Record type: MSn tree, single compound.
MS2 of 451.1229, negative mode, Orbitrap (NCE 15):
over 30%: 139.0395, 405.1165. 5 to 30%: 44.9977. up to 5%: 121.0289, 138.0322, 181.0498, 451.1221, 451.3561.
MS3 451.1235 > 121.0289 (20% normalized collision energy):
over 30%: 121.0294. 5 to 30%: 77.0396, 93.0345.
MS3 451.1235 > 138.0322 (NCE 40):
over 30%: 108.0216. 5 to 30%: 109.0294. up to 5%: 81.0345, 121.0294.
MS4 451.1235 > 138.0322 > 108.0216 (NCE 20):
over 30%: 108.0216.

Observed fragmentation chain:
C21H23O11- -(C14H18O9)-> C7H5O2-
C21H23O11- -(C14H17O8)-> C7H6O3- -(CH2O)-> C6H4O2-
1. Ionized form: [M+HCOO]-
2. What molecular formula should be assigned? C20H22O9
3. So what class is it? Organooxygen compounds / Carbohydrates and carbohydrate conjugates
4. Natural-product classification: Shikimates and Phenylpropanoids > Phenolic acids (C6-C1) > Simple phenolic acids
5. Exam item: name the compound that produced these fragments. Nigracin
6. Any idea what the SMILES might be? OC1C(O)C(COC(=O)c2ccccc2)OC(Oc2ccc(O)cc2CO)C1O
7. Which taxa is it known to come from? Itoa orientalis
